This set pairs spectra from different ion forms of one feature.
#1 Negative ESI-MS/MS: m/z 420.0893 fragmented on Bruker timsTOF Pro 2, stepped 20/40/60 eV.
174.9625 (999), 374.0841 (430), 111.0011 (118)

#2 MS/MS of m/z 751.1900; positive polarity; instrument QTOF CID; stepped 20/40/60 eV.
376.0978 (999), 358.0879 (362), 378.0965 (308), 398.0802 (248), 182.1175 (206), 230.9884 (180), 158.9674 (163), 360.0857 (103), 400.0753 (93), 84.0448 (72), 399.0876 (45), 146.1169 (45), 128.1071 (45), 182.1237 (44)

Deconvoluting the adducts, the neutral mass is 375.0911 from 420.0893 as [M+HCOO]-; 375.0914 from 751.1900 as [2M+H]+.
formula	C16H22ClNO5S
fragments	from the [2M+H]+ precursor, 376.0978 C16H23ClNO5S+; 358.0879 C16H21ClNO4S+; 182.1175 C10H16NO2+; 146.1169 C7H16NO2+; 84.0448 C4H6NO+
name	3-(3-chlorobenzenesulfonyl)-N-{[4-(hydroxymethyl)oxan-4-yl]methyl}propanamide
smiles	O=C(CCS(=O)(=O)c1cccc(Cl)c1)NCC1(CO)CCOCC1
